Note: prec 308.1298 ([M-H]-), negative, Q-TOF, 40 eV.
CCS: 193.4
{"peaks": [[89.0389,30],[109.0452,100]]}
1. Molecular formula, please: C16H20FNO4
2. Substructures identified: carboxylic acid, amide, benzene ring, aryl fluoride
3. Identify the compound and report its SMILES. Cc1ccc(F)c(C(=O)N(CCC(=O)O)CC2CCCO2)c1
